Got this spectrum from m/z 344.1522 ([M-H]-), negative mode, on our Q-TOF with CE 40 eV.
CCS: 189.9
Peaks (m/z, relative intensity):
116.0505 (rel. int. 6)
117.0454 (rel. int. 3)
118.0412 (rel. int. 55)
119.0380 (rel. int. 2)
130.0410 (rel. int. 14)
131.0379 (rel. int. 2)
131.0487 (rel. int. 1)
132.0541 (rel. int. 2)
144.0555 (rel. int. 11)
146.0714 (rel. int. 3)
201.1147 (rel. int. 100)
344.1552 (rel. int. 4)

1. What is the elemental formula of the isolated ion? C20H18N5O-
2. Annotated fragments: 201.1147 C11H13N4-; 144.0555 C8H6N3-; 130.0410 C7H4N3-; 118.0412 C6H4N3-; 116.0505 C8H6N-
3. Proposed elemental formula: C20H19N5O
4. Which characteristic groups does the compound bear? amide, aniline nitrogen, nitrile, benzene ring, pyridine, indole
5. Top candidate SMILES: c1[nH]c2ccccc2c1C(=O)N1CCCN(c2ncccc2C#N)CC1
